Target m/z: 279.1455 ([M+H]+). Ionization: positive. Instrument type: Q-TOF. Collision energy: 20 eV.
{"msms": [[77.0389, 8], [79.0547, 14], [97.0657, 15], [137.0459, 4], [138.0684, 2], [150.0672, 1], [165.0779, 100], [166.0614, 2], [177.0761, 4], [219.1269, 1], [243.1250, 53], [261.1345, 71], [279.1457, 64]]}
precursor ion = C13H19N4O3+
fragments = 261.1345 C13H17N4O2+, 243.1250 C13H15N4O+, 177.0761 C8H9N4O+, 165.0779 C7H9N4O+, 137.0459 C5H5N4O+, 97.0657 C6H9O+, 79.0547 C6H7+, 77.0389 C6H5+
neutral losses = H2O (water) to 261.1345, H4O2 (two waters) to 243.1250
formula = C13H18N4O3
rdbe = 7
groups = alcohol; pyrazole; pyrimidine
name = 1-ethyl-5-[2-hydroxy-2-(1-hydroxycyclobutyl)ethyl]-1H,4H,5H-pyrazolo[3,4-d]pyrimidin-4-one
smiles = CCn1ncc2c(=O)n(CC(O)C3(O)CCC3)cnc21
